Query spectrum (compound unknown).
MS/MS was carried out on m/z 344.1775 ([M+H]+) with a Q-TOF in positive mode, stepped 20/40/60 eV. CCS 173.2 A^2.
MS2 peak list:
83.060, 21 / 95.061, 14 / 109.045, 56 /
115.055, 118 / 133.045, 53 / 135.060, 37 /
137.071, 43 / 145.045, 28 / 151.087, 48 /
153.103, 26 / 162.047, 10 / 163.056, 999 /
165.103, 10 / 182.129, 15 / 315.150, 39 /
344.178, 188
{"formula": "C19H22FN3O2", "smiles": "Cc1c(CNCC2CCOC2c2ccnn2C)oc2ccc(F)cc12", "name": "[(5-fluoro-3-methyl-1-benzofuran-2-yl)methyl]({[(2R,3S)-2-(1-methyl-1H-pyrazol-5-yl)oxolan-3-yl]methyl})amine"}
